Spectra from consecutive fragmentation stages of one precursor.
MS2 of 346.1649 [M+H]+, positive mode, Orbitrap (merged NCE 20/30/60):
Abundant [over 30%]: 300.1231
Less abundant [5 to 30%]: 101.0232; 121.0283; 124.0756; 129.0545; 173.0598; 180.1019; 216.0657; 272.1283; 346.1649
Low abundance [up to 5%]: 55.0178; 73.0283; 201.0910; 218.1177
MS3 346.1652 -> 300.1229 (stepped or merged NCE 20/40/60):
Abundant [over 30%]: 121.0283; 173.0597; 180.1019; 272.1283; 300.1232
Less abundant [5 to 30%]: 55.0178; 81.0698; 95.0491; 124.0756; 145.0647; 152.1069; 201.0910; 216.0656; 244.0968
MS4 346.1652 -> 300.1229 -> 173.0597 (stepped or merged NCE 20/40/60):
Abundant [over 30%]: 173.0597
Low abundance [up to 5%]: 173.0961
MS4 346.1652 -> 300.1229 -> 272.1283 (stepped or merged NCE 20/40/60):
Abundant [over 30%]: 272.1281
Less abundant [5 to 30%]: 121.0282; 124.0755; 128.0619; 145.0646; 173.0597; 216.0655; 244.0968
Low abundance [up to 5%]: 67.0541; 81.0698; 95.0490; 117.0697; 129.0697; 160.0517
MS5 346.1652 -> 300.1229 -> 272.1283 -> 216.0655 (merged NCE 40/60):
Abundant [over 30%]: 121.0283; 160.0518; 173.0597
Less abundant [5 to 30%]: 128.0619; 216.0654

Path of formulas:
C19H24NO5+ -(C2H6O)-> C17H18NO4+ -(C6H9NO2)-> C11H9O2+
C19H24NO5+ -(C2H6O)-> C17H18NO4+ -(CO)-> C16H18NO3+ -(C4H8)-> C12H10NO3+
Formula: C19H23NO5
Smiles: C12(CCN(C(=O)CCC(=O)OCC)CC1)CC(=O)c1ccccc1O2
